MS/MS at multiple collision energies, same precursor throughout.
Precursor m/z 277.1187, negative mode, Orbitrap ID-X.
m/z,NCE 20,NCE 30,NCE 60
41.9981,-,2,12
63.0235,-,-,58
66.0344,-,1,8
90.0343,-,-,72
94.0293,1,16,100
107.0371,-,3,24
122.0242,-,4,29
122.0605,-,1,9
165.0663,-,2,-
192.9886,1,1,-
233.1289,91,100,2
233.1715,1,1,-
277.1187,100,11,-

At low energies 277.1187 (C14H17N2O4-) dominates the spectrum; 94.0293 (C5H4NO-) does so at high energies.
adduct	[M-H]-
fragments	233.1289 C13H17N2O2-, 122.0242 C6H4NO2-, 107.0371 C6H5NO-, 94.0293 C5H4NO-, 90.0343 C6H4N-, 63.0235 C5H3-, 41.9981 CNO-
formula	C14H18N2O4
smiles	c1(COC)cncc(C(=O)N2CCCC(C(=O)O)C2)c1
